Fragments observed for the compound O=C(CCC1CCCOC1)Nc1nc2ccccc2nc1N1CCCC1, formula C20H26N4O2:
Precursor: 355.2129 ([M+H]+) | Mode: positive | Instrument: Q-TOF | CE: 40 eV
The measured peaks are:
peak|Mass|int
1|79.0555|3
2|95.0864|3
3|97.0659|52
4|146.0721|54
5|173.0828|2
6|198.1031|13
7|213.1140|4
8|215.1296|100
Ion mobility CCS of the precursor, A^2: 190.1
